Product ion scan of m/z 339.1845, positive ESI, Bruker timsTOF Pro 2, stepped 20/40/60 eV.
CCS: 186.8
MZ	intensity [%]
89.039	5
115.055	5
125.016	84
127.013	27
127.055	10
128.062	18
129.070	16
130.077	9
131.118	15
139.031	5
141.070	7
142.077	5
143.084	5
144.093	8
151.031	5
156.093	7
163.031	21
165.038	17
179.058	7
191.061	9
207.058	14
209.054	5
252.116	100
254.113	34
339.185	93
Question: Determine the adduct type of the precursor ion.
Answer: [M+H]+
Question: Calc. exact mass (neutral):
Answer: 338.1761
Question: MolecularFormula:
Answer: C18H27ClN2O2
Question: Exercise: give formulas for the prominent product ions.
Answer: 252.116 C14H19ClNO+; 207.058 C12H12ClO+; 163.031 C10H8Cl+; 131.118 C6H15N2O+; 129.070 C10H9+; 128.062 C10H8+; 127.055 C10H7+; 125.016 C7H6Cl+
Question: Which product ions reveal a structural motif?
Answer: 125.016 = chlorobenzyl
Question: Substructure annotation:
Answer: amide, secondary amine, benzene ring, aryl chloride
Question: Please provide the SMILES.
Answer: C1CC(CNC(C)C(=O)NCCC)(c2cccc(Cl)c2)CCO1
